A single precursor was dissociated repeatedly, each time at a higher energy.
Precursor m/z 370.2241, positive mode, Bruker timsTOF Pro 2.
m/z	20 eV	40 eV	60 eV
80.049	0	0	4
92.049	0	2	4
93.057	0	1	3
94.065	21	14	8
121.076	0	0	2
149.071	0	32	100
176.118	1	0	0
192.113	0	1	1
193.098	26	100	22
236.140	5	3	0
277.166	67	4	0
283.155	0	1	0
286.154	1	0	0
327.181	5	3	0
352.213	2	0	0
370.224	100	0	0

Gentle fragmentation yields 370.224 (C20H28N5O2+) as the main ion, while stronger fragmentation makes 149.071 (C8H9N2O+) the main ion.
ADDUCT	[M+H]+
FRAGMENTS	277.166 C14H21N4O2+, 193.098 C10H13N2O2+, 149.071 C8H9N2O+, 94.065 C6H8N+
FORMULA	C20H27N5O2
SMILES	CC1Cc2c(C(=O)N3CCN(Cc4cccnc4)CC3)nn(C)c2C(C)O1
